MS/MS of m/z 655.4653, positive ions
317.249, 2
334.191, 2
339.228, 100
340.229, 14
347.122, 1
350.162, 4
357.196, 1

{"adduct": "[2M+Na]+", "formula": "C17H28N6", "fragments": "339.228 C17H28N6Na+", "instrument": "Bruker timsTOF Pro 2", "collision_energy": "20/40/60 eV combined", "ccs": "257.4"}
